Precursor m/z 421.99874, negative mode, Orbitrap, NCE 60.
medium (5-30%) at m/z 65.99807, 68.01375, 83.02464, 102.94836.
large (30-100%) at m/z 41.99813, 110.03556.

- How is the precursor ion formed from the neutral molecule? [M-H]-
- Formula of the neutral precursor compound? C17H12Cl3N5O2
- Precursor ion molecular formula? C17H11Cl3N5O2-
- 2D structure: c1cc(C(=O)c2c(Cl)cc(Cn3nnc(C(N)=O)c3N)cc2Cl)ccc1Cl
- Name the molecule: Carboxyamidotriazole
